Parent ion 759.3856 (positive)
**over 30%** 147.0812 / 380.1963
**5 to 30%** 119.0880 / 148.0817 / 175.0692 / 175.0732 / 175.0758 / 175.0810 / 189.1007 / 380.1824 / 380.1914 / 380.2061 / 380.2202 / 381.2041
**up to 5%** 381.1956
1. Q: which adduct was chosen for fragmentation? [2M+H]+
2. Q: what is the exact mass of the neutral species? 379.1896
3. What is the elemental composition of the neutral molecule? C22H25N3O3
4. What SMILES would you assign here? C1CC(NC(=O)C2(c3ccccc3OC)CC2)CCN1C(=O)c1ccncc1
5. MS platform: Bruker timsTOF Pro 2
6. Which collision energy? 60 eV
7. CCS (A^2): 290.8
